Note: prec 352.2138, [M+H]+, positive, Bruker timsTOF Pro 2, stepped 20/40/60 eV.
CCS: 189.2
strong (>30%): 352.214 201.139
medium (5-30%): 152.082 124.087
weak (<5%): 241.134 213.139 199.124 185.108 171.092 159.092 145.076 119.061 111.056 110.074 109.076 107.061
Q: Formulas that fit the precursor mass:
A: C20H25N5O (+1.7 ppm), C14H27F2N5O3 (-4.8 ppm), C13H30N5O4P (+8.5 ppm); 24 CHNOPSFCl formulas within 10 ppm
Q: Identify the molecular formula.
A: C20H25N5O
Q: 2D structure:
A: Cc1nn(C)cc1NC(=O)Cn1c(C2CCCCC2)nc2ccccc21
